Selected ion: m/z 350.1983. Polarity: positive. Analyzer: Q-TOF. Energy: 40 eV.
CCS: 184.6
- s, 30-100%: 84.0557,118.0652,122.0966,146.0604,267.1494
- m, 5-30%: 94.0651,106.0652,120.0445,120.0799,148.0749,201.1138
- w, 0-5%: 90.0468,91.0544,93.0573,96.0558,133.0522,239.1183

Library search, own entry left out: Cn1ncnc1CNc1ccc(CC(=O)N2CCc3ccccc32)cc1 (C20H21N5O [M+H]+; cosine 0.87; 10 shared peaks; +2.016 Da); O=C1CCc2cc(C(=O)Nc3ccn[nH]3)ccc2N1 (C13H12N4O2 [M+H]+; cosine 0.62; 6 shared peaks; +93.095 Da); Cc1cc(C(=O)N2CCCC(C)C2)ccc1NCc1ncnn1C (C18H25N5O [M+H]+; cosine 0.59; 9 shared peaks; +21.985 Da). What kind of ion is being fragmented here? [M+H]+. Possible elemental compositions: C20H23N5O (+2.2 ppm), C16H28FNO6 (+2.7 ppm), C14H28ClN5O3 (+8.5 ppm); 29 CHNOPSFCl formulas within 10 ppm. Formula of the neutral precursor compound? C20H23N5O. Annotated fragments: 267.1494 C17H19N2O+; 118.0652 C8H8N+; 84.0557 C3H6N3+. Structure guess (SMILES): CCN(C(=O)Cc1ccc(NCc2ncnn2C)cc1)c1ccccc1. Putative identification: N-ethyl-2-(4-{[(1-methyl-1H-1,2,4-triazol-5-yl)methyl]amino}phenyl)-N-phenylacetamide.
